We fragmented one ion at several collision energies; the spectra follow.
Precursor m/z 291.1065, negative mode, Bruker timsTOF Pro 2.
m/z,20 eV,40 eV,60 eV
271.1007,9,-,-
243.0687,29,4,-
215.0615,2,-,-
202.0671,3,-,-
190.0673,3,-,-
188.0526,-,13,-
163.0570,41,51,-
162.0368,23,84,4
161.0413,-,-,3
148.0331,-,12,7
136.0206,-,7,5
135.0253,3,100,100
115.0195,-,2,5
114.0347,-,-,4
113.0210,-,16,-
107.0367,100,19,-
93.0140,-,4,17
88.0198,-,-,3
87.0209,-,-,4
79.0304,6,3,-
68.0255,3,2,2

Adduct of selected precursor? [M-H]-. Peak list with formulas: 243.0687 C12H8FN4O-, 188.0526 C11H7FNO-, 162.0368 C9H5FNO-, 113.0210 C6H3F2-, 107.0367 C4H3N4-, 93.0140 C6H2F-. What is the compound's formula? C14H14F2N4O. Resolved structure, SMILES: O=C(Cn1ccnn1)NC1(c2ccc(F)cc2F)CCC1.
